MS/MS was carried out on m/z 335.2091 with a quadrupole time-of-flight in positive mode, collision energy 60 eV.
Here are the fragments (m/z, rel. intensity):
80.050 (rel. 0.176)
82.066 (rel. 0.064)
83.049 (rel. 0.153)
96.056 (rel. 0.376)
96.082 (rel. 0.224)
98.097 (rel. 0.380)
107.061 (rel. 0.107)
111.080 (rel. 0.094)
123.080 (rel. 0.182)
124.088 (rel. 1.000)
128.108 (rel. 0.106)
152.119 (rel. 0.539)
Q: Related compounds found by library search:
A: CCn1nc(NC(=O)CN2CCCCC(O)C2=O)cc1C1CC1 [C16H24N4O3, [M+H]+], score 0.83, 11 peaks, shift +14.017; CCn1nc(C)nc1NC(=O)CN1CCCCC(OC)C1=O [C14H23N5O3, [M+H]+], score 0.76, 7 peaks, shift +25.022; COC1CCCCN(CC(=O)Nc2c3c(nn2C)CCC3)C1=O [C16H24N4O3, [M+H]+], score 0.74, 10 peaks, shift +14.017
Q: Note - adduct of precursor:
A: [M+H]+
Q: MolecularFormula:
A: C17H26N4O3
Q: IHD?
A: 7
Q: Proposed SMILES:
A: CCn1nc(NC(=O)CN2CCCCC(OC)C2=O)cc1C1CC1
